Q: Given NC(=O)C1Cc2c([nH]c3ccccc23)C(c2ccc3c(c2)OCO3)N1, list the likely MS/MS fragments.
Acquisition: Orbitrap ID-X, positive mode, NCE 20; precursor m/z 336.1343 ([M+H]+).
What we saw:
strong (>30%): 264.102 336.134
medium (5-30%): 319.108 150.055 250.086 187.087 291.113 135.044 290.081
weak (<5%): 73.040 207.077 302.081 130.065 262.086 274.087 159.092
